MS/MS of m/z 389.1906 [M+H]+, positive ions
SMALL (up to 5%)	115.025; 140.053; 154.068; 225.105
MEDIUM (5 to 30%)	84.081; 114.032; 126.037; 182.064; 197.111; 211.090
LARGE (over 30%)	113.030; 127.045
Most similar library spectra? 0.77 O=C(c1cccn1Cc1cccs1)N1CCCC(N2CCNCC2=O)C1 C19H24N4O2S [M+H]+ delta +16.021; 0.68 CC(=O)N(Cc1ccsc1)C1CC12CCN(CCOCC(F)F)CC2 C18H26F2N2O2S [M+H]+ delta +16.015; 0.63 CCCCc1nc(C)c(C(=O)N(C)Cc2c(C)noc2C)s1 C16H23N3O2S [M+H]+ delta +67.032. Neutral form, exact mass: 388.1821. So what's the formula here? C21H28N2O3S. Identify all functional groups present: amide, methoxy, benzene ring, piperidine, thiazole. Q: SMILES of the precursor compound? COc1ccc(OC2CCN(C(=O)c3sc(C)nc3CC(C)C)CC2)cc1. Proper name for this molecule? 4-(4-methoxyphenoxy)-1-[2-methyl-4-(2-methylpropyl)-1,3-thiazole-5-carbonyl]piperidine. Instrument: Bruker timsTOF Pro 2. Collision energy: 60 eV. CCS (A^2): 204.0.
